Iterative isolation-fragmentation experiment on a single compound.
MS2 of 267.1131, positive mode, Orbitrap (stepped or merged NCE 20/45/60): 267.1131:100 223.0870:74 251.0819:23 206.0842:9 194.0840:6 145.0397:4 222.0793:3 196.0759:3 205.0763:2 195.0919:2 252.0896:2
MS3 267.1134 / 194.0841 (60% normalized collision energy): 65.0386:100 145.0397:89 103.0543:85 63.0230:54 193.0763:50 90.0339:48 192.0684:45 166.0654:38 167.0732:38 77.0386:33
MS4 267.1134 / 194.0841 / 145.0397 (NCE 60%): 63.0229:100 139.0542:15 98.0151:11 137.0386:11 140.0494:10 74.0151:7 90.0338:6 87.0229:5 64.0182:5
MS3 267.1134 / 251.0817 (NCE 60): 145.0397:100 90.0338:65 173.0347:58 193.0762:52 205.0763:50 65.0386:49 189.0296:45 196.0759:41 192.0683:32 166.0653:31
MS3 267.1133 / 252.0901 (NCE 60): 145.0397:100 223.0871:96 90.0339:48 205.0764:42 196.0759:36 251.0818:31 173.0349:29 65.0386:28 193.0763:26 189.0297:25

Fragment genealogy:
C16H15N2O2+, minus C3H5O2 gives C13H10N2+
C16H15N2O2+, minus CH4 gives C15H11N2O2+
C16H15N2O2+, minus CH3 gives C15H12N2O2+
adduct: [M+H]+
formula: C16H14N2O2
class: Organoheterocyclic compounds > Diazanaphthalenes > Benzodiazines
smiles: COc1cc2ncc(-c3ccccc3)nc2cc1OC
